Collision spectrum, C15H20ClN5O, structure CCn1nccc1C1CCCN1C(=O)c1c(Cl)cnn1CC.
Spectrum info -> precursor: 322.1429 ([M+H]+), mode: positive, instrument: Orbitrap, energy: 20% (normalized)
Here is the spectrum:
322.143 | 100
226.074 | 23
157.016 | 22
149.107 | 2
